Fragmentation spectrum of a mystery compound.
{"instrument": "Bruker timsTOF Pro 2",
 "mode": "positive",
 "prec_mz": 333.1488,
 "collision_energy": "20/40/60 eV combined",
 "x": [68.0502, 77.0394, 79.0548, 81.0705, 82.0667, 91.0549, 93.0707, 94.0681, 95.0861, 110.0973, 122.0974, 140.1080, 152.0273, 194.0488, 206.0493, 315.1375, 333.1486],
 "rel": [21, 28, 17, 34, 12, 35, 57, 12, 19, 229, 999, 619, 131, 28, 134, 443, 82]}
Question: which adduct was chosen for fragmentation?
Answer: [M+H]+
Question: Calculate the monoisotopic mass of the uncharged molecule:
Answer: 332.1404
Question: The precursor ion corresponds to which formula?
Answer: C17H22ClN4O+
Question: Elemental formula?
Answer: C17H21ClN4O
Question: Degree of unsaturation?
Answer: 9
Question: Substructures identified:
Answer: alcohol, tertiary amine, benzene ring, pyrrolidine, aryl chloride
Question: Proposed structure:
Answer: Cn1c(CN2CCC(O)(C3CC3)C2)nnc1-c1ccc(Cl)cc1
